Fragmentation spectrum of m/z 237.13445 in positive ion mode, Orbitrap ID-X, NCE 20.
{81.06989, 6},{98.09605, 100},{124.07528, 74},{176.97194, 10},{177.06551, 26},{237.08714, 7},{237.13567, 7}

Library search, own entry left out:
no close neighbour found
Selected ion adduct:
[M+H-H2O]+
Molecular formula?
C11H18N4O3
Best-matching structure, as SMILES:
Cc1nc(CNC(=O)N2CCCC(C)(O)C2)no1
